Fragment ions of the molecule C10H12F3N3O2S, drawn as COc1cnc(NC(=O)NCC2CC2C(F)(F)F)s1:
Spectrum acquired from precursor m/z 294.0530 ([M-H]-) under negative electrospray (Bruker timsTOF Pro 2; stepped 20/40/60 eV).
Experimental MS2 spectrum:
80.0019 8
84.9868 11
113.9899 100
129.0135 32
279.0299 69
Collision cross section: 164.2
